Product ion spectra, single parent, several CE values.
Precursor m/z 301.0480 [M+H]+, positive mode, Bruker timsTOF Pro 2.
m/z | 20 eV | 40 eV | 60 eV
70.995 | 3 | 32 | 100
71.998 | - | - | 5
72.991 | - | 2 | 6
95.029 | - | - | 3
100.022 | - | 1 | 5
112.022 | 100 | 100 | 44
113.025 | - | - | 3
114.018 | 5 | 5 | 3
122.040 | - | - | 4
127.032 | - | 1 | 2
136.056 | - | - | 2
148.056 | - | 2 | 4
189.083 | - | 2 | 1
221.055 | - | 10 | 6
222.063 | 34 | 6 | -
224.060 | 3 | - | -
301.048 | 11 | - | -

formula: C12H13FN2O2S2
smiles: Cc1nc(CN(c2ccc(F)cc2)S(C)(=O)=O)cs1
